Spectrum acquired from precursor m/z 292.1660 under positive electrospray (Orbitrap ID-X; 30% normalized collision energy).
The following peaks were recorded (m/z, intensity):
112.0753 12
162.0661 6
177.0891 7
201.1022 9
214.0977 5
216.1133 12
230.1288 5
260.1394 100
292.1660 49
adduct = [M+H]+
formula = C15H21N3O3
smiles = COC1(CNc2cc(C)nc3onc(C)c23)CCOCC1
